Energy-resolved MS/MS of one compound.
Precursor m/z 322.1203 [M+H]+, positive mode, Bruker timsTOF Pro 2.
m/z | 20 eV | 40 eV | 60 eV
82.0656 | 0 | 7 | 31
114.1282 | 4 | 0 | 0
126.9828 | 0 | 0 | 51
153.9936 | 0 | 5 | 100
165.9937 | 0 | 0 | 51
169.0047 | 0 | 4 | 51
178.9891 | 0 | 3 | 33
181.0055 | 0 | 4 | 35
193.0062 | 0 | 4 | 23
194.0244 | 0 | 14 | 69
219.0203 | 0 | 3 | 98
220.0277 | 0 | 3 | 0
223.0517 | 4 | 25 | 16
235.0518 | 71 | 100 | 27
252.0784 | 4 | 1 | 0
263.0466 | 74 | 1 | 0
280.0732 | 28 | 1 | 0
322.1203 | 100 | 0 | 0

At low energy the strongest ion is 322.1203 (C13H19F3N3OS+), but at high energy 153.9936 (C4H3F3NS+) outgrows it.
1. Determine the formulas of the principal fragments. 280.0732 C10H13F3N3OS+; 263.0466 C10H10F3N2OS+; 235.0518 C9H10F3N2S+; 223.0517 C8H10F3N2S+; 219.0203 C8H6F3N2S+; 193.0062 C6H4F3N2S+; 181.0055 C5H4F3N2S+; 178.9891 C5H2F3N2S+
2. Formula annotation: C13H18F3N3OS
3. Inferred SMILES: CC(C)N1C(=O)CN(c2ncc(C(F)(F)F)s2)CC1(C)C
